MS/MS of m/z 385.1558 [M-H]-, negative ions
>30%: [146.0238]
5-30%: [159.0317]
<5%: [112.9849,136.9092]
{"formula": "C24H22N2O3", "smiles": "CC(C)CC(C(=O)Nc1ccc2ccccc2c1)N1C(=O)c2ccccc2C1=O", "instrument": "Orbitrap ID-X", "collision_energy": "NCE 45"}
